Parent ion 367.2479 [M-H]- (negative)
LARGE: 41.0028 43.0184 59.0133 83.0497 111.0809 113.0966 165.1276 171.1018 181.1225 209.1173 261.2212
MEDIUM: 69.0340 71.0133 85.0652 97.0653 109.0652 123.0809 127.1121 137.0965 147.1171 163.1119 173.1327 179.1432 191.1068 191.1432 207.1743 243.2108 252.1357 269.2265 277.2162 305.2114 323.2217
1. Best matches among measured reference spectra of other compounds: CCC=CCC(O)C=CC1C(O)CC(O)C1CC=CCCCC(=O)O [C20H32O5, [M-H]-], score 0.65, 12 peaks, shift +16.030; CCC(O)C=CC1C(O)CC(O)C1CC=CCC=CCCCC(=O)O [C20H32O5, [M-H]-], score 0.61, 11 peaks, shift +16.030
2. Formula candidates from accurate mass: C15H29FN10 (-2.4 ppm), C21H36O5 (-3.0 ppm), C17H32N6O3 (+4.3 ppm); 13 CHNOPSFCl formulas within 5 ppm
3. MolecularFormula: C21H36O5
4. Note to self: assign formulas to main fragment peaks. 171.1018 C9H15O3-, 165.1276 C11H17O-, 83.0497 C5H7O-
5. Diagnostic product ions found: 59.0133 = acetate or sugar cross-ring ion
6. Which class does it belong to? Fatty Acyls / Eicosanoids
7. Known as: Carboprost
8. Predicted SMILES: CCCCCC(C)(O)C=CC1C(O)CC(O)C1CC=CCCCC(=O)O
9. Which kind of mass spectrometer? Orbitrap ID-X
10. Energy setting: NCE 45
